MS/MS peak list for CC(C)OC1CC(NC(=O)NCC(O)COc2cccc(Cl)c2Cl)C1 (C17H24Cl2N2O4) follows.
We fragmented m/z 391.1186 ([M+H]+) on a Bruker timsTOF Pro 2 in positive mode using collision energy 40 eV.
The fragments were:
M [5-30%]: 70.0658; 71.0498; 74.0609; 172.9924; 218.0144. S [above 30% of base peak]: 174.9715; 200.9871; 236.0245.
